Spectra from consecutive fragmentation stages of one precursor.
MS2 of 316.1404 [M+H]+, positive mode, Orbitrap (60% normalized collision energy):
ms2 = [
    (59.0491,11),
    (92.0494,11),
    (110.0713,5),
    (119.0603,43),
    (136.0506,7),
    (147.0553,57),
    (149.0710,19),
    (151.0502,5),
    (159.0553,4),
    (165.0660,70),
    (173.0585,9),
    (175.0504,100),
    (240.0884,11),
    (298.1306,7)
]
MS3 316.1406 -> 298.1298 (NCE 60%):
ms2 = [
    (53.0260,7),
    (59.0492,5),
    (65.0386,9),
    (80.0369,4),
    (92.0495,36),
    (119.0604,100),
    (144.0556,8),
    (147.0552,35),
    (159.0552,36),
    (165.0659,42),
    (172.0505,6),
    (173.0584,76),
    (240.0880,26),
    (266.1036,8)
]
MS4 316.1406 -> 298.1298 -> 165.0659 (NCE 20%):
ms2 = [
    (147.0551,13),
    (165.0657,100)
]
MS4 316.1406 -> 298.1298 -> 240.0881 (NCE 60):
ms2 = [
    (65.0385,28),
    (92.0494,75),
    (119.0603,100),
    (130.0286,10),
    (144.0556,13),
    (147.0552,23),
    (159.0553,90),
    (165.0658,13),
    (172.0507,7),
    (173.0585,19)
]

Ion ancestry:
C15H18N5O3+ -(H2O)-> C15H16N5O2+ -(C3H6O)-> C12H10N5O+
Question: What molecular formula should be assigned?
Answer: C15H17N5O3
Question: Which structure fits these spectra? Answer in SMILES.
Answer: COCCn1ccc(NC(=O)c2ccc3c(c2)[nH]c(=O)n3C)n1
